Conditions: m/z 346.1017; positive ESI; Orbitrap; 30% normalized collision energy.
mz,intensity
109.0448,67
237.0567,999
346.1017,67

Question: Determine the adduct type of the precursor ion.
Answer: [M+H]+
Question: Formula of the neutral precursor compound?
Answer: C17H16FN3O2S
Question: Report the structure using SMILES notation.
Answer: Cc1cnc2c(c1SCc1ccccc1F)c(=O)n(C)c(=O)n2C
